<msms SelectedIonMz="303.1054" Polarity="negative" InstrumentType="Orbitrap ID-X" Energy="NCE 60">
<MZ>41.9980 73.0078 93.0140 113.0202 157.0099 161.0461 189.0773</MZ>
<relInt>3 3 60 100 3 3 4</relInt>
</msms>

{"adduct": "[M-H]-", "neutral_mass": "304.1136", "formula": "C15H14F2N4O", "precursor_ion": "C15H13F2N4O-", "fragments": "189.0773 C9H9N4O-, 161.0461 C7H5N4O-, 113.0202 C6H3F2-, 93.0140 C6H2F-, 73.0078 C6H-", "diagnostic_ions": "41.9980 = cyanate", "smiles": "O=C(Nc1cnc(N2CCCC2)nc1)c1cc(F)cc(F)c1", "name": "3,5-DIFLUORO-N-[2-(PYRROLIDIN-1-YL)PYRIMIDIN-5-YL]BENZAMIDE"}
